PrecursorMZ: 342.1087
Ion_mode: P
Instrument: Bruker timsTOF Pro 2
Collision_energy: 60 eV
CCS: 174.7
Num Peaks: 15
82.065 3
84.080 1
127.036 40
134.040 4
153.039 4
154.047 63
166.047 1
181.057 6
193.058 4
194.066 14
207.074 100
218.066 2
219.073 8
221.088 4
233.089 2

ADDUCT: [M+H]+
NEUTRAL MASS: 341.1010
FORMULA: C15H17F2N3O2S
FRAGMENTS: 221.088 C12H11F2N2+; 219.073 C12H9F2N2+; 207.074 C11H9F2N2+; 193.058 C10H7F2N2+; 181.057 C9H7F2N2+
RDBE: 8
GROUPS: sulfonamide; benzene ring; piperidine; imidazole; aryl fluoride
SMILES: O=S(C)(=O)N1CCC(c2ncc(-c3ccc(F)c(F)c3)[nH]2)CC1
